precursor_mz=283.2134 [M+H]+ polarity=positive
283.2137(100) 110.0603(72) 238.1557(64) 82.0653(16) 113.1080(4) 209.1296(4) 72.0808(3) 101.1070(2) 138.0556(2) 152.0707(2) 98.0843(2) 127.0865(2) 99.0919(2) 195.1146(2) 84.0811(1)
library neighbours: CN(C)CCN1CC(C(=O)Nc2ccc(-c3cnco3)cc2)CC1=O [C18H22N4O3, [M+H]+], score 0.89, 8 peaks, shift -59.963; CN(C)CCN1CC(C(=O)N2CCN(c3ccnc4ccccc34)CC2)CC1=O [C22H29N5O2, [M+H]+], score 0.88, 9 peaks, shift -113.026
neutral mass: 282.2056
formula: C14H26N4O2
fragments: 238.1557 C12H20N3O2+; 110.0603 C6H8NO+; 82.0653 C5H8N+
smiles: CC1CN(C(=O)C2CC(=O)N(CCN(C)C)C2)CCN1
instrument: Bruker timsTOF Pro 2
collision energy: stepped 20/40/60 eV
ccs: 165.8
